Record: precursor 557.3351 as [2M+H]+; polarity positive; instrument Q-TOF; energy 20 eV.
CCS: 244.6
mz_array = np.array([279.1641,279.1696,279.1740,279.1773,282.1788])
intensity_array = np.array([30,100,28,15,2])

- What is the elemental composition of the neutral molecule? C15H22N2O3
- Formula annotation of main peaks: 279.1696 C15H23N2O3+
